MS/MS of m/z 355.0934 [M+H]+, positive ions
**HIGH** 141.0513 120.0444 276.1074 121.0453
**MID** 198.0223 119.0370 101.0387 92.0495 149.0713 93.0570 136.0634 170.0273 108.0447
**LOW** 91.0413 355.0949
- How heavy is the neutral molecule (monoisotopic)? 354.0850
- Chemical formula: C16H16F2N2O3S
- Resolved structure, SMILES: CS(=O)(=O)Nc1cccc(C(=O)NCCc2c(F)cccc2F)c1
- Which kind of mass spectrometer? Bruker timsTOF Pro 2
- Energy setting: 40 eV
- CCS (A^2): 179.1
